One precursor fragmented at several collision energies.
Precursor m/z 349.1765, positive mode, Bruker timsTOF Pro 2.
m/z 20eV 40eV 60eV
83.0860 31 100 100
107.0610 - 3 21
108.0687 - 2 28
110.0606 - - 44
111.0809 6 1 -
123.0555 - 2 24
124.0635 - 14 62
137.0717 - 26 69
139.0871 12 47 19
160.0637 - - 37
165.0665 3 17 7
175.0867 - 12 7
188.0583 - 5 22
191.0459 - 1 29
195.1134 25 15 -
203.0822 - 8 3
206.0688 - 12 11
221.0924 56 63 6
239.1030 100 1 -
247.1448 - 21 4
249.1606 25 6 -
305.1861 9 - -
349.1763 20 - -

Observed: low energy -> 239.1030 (C11H15N2O4+) base peak; high energy -> 83.0860 (C6H11+) base peak.
adduct	[M+H]+
fragments	249.1606 C14H21N2O2+; 247.1448 C14H19N2O2+; 239.1030 C11H15N2O4+; 221.0924 C11H13N2O3+; 206.0688 C10H10N2O3+; 195.1134 C10H15N2O2+; 191.0459 C9H7N2O3+; 188.0583 C10H8N2O2+
formula	C18H24N2O5
smiles	COc1ccc(NC(=O)C(C)C(=O)O)cc1NC(=O)C1CCCCC1
